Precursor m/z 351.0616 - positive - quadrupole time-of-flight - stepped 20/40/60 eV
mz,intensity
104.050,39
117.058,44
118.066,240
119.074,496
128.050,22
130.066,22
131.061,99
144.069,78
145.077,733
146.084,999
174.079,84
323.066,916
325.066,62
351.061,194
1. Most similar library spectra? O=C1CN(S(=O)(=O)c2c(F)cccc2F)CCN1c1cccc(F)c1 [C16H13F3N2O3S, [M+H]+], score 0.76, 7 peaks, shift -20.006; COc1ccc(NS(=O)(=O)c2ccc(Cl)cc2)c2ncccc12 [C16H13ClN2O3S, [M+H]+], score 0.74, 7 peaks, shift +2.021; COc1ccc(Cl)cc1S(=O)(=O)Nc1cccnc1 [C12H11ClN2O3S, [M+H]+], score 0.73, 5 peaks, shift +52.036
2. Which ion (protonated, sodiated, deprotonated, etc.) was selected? [M+H-CH3OH]+
3. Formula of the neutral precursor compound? C17H16F2N2O4S
4. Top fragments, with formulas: 323.066 C15H13F2N2O2S+, 174.079 C10H10N2O+, 146.084 C9H10N2+, 117.058 C8H7N+
5. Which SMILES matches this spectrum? COCN1C(=O)CCc2cc(NS(=O)(=O)c3ccc(F)cc3F)ccc21
